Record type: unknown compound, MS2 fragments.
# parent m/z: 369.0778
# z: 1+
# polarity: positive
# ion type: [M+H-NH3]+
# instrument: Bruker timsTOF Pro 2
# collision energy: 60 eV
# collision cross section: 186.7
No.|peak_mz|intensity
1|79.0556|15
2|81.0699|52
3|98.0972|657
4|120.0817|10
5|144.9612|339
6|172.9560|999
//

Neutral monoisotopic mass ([M+H-NH3]+): 369.0778 + 16.0193 = 385.0971 Da
We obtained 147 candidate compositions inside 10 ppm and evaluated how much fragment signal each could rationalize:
C11H19N3O12 +0.5 ppm, 100%
C12H23N3O7S2 -1.7 ppm, 100%
C17H21Cl2N3O3 +2.8 ppm, 100%
The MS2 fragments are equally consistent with C17H21Cl2N3O3 and with C11H19N3O12; C17H21Cl2N3O3 is the formula (+2.8 ppm, RDBE 8).
Fragment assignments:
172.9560 C7H3Cl2O+, loss of C10H16N2O2
144.9612 C6H3Cl2+, loss of C11H16N2O3
98.0972 C6H12N+, loss of C11H7Cl2NO3
81.0699 C6H9+, loss of C11H10Cl2N2O3
Candidate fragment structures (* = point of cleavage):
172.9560 *C(=O)c1cccc(Cl)c1Cl
144.9612 *c1cccc(Cl)c1Cl
98.0972 *NC1(*)CCCCC1
81.0699 *C1(*)CCCCC1
Spectrum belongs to 1-{2-[(2,3-dichlorophenyl)formamido]propanamido}cyclohexane-1-carboxamide (C17H21Cl2N3O3); structure given as CC(NC(=O)c1cccc(Cl)c1Cl)C(=O)NC1(C(N)=O)CCCCC1.
